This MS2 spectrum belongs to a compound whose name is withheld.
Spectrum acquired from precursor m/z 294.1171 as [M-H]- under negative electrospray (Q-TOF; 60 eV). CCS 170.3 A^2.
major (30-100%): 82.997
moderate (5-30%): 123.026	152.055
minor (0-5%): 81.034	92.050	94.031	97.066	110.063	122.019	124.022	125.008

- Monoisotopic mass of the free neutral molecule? 295.1242
- Report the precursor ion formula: C15H20NO3S-
- Product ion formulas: 152.055 C8H10NS-; 123.026 C7H7S-; 122.019 C7H6S-; 97.066 C6H9O-; 82.997 C4H3S-
- Which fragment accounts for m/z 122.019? C7H6S-
- If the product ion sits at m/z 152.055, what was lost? C7H10O3
- Best-fit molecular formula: C15H21NO3S
- What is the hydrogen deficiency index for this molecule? 6
- Functional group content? carboxylic acid; amide; pyrrolidine; thiophene
- Structure, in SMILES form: CC(C)(CC(=O)O)CC(=O)N1CCCC1c1cccs1
